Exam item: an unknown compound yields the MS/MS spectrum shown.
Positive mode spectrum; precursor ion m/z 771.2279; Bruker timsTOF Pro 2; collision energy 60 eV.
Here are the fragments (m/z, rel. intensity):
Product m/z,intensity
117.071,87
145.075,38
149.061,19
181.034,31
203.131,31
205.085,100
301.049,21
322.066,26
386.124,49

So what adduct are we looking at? [2M+H]+. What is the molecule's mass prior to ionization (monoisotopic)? 385.1096. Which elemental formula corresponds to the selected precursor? C38H39N6O8S2+. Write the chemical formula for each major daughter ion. 145.075 C9H9N2+; 117.071 C9H9+. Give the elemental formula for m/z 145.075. C9H9N2+. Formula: C19H19N3O4S. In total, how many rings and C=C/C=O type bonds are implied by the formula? 12. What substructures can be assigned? sulfonamide, benzene ring. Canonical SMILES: CCOc1ccc(-c2nnc(NS(=O)(=O)c3ccc4c(c3)CCC4)o2)cc1.
